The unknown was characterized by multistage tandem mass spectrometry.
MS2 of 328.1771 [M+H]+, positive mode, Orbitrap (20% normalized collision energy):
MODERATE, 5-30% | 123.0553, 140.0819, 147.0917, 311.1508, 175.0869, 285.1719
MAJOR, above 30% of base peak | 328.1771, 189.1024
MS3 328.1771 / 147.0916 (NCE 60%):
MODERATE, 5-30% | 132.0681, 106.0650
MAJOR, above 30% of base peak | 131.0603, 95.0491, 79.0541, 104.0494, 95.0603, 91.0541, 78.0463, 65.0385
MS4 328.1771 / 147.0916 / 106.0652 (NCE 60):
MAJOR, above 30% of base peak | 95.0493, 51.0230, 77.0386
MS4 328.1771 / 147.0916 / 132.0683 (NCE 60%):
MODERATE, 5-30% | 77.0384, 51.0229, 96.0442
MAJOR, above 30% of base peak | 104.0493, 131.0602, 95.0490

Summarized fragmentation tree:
C17H22N5O2+, minus C8H11N3O2 gives C9H11N2+, minus C2H3N gives C7H8N+
C17H22N5O2+, minus C8H11N3O2 gives C9H11N2+, minus CH3 gives C8H8N2+
Question: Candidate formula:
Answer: C17H21N5O2
Question: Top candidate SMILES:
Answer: C1CC2(c3ccnn3C)CC1C2C(=O)NCCc1cnc(=O)[nH]c1
